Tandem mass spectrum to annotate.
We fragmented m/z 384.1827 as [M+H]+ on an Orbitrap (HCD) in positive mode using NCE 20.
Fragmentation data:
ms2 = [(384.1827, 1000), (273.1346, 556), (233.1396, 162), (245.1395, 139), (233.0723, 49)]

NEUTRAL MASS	383.1758
PRECURSOR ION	C20H23FN5O2+
FORMULA	C20H22FN5O2
SMILES	CCCc1cc(=O)n(CC(=O)Nc2cccc(F)c2)c(-n2nc(C)cc2C)n1
